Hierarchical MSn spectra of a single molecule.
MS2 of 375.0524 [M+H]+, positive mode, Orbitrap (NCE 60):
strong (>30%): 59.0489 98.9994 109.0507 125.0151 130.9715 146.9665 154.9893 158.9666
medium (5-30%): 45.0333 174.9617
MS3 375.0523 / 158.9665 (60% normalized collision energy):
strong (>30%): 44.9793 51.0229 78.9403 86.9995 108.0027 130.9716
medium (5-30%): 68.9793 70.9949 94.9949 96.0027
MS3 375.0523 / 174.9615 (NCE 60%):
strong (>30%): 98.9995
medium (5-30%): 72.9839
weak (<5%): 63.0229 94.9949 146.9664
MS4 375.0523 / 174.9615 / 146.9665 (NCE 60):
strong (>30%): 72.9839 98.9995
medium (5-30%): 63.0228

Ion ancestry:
C13H16ClN4O5S+, minus C7H12N4O4 gives C6H4ClOS+
C13H16ClN4O5S+, minus C7H12N4O3 gives C6H4ClO2S+, minus CO gives C5H4ClOS+
{"formula": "C13H15ClN4O5S", "smiles": "COCCOc1ccc(Cl)cc1S(=O)(=O)NC(=O)c1cnnn1C"}
